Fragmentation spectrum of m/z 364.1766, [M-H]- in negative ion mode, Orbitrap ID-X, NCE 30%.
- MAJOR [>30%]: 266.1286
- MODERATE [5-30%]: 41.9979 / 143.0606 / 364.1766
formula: C20H23N5O2
rdbe: 12
name: N-[1-(3-ETHYL-1,2,4-OXADIAZOL-5-YL)CYCLOHEXYL]-3-PHENYL-1H-PYRAZOLE-5-CARBOXAMIDE
smiles: CCc1noc(C2(NC(=O)c3cc(-c4ccccc4)n[nH]3)CCCCC2)n1
